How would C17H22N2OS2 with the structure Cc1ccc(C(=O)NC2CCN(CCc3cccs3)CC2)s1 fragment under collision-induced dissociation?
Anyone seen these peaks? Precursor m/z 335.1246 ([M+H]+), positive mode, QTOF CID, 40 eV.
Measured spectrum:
productMz=125.0063 | h=100 | id=C6H5OS+; productMz=111.0270 | h=61 | id=C6H7S+; productMz=194.1004 | h=18 | id=C11H16NS+; productMz=194.0643 | h=8 | id=C10H12NOS+; productMz=84.0820 | h=4 | id=C5H10N+; productMz=208.0797 | h=3 | id=C11H14NOS+; productMz=97.0118 | h=3 | id=C5H5S+; productMz=77.0398 | h=2 | id=C6H5+
Ion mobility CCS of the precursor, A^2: 178.5
